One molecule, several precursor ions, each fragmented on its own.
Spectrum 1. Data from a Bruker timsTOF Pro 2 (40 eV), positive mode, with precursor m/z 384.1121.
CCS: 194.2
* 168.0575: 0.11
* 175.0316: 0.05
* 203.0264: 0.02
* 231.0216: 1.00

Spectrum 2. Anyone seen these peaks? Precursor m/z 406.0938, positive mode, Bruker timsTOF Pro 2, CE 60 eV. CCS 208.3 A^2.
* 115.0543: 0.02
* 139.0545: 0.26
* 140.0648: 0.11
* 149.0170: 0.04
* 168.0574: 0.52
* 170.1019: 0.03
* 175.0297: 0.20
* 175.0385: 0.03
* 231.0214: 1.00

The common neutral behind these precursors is 383.1048 from 384.1121 as [M+H]+, 383.1046 from 406.0938 as [M+Na]+.
{"formula": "C20H18ClN3O3", "fragments": "from the [M+H]+ precursor, 231.0216 C13H8ClO2+, 175.0316 C11H8Cl+", "smiles": "O=C(c1ccc(Oc2cccc(Cl)c2)cc1)N1CCCCC1c1ncon1"}
